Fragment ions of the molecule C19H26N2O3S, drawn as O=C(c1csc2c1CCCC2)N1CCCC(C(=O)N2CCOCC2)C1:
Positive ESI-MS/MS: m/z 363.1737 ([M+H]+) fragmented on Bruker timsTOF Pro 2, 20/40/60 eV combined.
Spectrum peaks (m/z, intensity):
INTENSE (>30%): 165.038 [C9H9OS+] 363.175 [C19H27N2O3S+] | MODERATE (5-30%): 103.055 137.043 [C8H9S+] 167.034 276.106 [C15H18NO2S+] | FAINT (<5%): 97.011 [C5H5S+] 135.027 [C8H7S+] 225.124 [C11H17N2O3+]
